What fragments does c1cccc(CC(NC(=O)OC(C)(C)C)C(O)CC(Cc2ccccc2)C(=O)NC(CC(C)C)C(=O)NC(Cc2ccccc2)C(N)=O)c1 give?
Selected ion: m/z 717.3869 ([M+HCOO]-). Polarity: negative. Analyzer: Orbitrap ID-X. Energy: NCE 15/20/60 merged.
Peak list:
91.0549:5[C7H7-] 129.1029:19[C6H13N2O-] 146.0608:11[C9H8NO-] 151.0872:4[C8H11N2O-] 155.0822:11[C7H11N2O2-] 165.1028:9[C9H13N2O-] 167.1059:6[C8H13N3O-] 198.0791:3 241.1339:6[C15H17N2O-] 258.1604:4[C15H20N3O-] 297.1590:4 406.2483:3[C25H32N3O2-] 553.3162:43 554.2988:6[C34H40N3O4-] 597.3067:100[C35H41N4O5-] 671.3798:5[C39H51N4O6-]
